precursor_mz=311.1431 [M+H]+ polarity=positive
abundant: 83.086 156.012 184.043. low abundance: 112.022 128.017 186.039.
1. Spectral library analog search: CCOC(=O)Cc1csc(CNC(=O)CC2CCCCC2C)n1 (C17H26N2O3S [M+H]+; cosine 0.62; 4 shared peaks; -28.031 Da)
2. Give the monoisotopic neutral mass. 310.1351
3. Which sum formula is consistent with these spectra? C15H22N2O3S
4. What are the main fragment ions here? 184.043 C8H10NO2S+; 156.012 C6H6NO2S+; 112.022 C5H6NS+; 83.086 C6H11+
5. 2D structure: CCOC(=O)c1sc(CNC(=O)C2CCCCC2)nc1C
6. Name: ethyl 2-[(cyclohexylformamido)methyl]-4-methyl-1,3-thiazole-5-carboxylate
7. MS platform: Bruker timsTOF Pro 2
8. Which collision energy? 40 eV
9. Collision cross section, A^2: 177.9
